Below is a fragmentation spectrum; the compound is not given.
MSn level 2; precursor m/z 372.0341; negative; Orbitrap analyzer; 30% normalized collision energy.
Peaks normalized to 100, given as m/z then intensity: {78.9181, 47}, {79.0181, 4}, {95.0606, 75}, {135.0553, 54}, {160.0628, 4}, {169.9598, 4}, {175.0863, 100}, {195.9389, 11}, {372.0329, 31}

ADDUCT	[M-H]-
NEUTRAL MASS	373.0426
PRECURSOR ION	C17H15BrN3O2-
FORMULA	C17H16BrN3O2
RDBE	11
SMILES	Cc1cc(C)n(Cc2ccc(C(=O)Nc3cccc(Br)c3)o2)n1
